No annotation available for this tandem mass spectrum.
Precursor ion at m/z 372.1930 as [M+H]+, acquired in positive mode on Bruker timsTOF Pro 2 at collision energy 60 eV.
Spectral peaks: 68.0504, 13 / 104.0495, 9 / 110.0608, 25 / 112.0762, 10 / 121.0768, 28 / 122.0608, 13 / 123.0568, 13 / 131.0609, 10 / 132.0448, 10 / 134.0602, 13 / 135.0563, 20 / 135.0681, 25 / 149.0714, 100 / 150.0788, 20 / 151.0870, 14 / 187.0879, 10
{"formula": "C20H25N3O4", "groups": "amide; benzene ring", "smiles": "Cc1noc(C)c1CC(=O)Nc1ccc2c(c1)N(C(=O)C(C)(C)C)CCO2", "name": "2-(3,5-dimethyl-1,2-oxazol-4-yl)-N-[4-(2,2-dimethylpropanoyl)-3,4-dihydro-2H-1,4-benzoxazin-6-yl]acetamide"}
